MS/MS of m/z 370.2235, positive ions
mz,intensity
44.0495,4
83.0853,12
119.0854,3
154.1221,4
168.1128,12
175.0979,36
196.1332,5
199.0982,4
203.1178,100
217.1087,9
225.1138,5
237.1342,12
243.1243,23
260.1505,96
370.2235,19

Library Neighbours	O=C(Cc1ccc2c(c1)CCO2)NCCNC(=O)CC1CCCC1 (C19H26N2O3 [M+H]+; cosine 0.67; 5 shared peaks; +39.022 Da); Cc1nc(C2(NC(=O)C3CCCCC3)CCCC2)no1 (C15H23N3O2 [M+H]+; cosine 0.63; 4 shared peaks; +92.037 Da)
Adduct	[M+H]+
Formula	C20H27N5O2
Fragments	260.1505 C13H18N5O+; 243.1243 C13H15N4O+; 225.1138 C13H13N4+; 217.1087 C11H13N4O+; 196.1332 C11H18NO2+; 175.0979 C9H11N4+; 154.1221 C9H16NO+; 83.0853 C6H11+
Rdbe	10
Smiles	CC(CC(=O)NCc1cccnc1-n1ccnc1)NC(=O)C1CCCCC1
Instrument	Orbitrap ID-X
Collision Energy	30% (normalized)
